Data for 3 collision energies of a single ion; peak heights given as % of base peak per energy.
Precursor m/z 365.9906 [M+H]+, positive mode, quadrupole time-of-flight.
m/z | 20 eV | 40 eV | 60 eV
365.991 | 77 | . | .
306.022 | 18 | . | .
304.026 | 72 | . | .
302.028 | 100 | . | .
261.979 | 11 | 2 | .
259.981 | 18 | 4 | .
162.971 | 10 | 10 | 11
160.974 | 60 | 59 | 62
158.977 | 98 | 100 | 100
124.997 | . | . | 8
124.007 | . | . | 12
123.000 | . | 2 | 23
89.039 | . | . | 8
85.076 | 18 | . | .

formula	C12H13Cl2N3O2S2
smiles	n1nc(NCCC)sc1S(=O)(=O)Cc1ccc(Cl)cc1Cl
